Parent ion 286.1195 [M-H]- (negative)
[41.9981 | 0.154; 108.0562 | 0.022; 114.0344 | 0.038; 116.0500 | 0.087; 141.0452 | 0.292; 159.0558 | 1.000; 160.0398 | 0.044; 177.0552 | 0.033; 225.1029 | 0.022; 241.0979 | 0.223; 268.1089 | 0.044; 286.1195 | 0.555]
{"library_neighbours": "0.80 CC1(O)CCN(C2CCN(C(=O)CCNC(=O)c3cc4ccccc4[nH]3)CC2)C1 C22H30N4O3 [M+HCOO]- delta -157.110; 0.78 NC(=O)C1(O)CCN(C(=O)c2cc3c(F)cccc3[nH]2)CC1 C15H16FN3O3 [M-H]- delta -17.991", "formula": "C15H17N3O3", "fragments": "241.0979 C14H13N2O2-, 159.0558 C9H7N2O-, 141.0452 C9H5N2-, 116.0500 C8H6N-, 41.9981 CNO-", "diagnostic_ions": "41.9981 = cyanate", "groups": "amide; alcohol; benzene ring; indole; piperidine", "name": "4-hydroxy-1-(1H-indole-7-carbonyl)piperidine-4-carboxamide", "smiles": "NC(=O)C1(O)CCN(C(=O)c2cccc3cc[nH]c23)CC1", "instrument": "Orbitrap ID-X", "collision_energy": "stepped or merged NCE 20/30/60"}
